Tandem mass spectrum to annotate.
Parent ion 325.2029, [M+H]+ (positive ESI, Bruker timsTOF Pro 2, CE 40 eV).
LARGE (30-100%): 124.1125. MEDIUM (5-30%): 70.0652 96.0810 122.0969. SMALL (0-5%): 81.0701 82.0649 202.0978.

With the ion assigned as [M+H]+, the free molecule has mass 325.2029 - 1.0073 = 324.1956.
Mass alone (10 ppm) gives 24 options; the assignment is C19H24N4O, error +1.9 ppm, RDBE 10.
Identify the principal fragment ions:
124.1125 C8H14N+, loss of C11H11N3O
122.0969 C8H12N+, loss of C11H13N3O
96.0810 C6H10N+, loss of C13H15N3O
70.0652 C4H8N+, loss of C15H17N3O; pyrrolinium (proline/pyrrolidine immonium)
Solution: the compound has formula C19H24N4O and SMILES c1cc(-c2ccnc(NC3CCN4CCCC4C3)n2)ccc1OC.
